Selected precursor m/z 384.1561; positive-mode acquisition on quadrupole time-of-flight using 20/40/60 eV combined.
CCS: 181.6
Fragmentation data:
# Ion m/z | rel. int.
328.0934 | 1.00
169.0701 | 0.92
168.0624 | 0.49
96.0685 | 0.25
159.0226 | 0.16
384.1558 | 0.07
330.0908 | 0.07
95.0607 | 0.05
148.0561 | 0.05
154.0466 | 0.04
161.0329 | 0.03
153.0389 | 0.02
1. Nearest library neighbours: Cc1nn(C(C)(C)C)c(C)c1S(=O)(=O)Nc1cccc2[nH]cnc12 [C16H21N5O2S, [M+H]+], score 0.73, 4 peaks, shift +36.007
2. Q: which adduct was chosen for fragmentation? [M+H]+
3. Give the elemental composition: C18H23F2N3O2S
4. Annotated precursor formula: C18H24F2N3O2S+
5. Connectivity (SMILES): Cc1nn(C(C)(C)C)c(C)c1S(=O)(=O)N1CCCc2ccc(F)c(F)c21
